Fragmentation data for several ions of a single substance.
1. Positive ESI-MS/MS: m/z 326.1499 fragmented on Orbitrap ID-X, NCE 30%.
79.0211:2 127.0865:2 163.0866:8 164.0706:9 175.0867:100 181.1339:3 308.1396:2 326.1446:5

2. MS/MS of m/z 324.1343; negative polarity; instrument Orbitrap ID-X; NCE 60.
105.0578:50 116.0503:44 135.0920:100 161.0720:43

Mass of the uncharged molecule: 325.1426 from 326.1499 as [M+H]+; 325.1416 from 324.1343 as [M-H]-.
1. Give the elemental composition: C18H19N3O3
2. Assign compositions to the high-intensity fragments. from the [M+H]+ precursor, 175.0867 C10H11N2O+, 164.0706 C9H10NO2+, 163.0866 C9H11N2O+
3. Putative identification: 3-{[(1,3-dimethyl-2-oxo-2,3-dihydro-1H-benzimidazol-5-yl)methyl]amino}-4-methylbenzoic acid
4. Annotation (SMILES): Cc1ccc(C(=O)O)cc1NCc1ccc2c(c1)n(C)c(=O)n2C
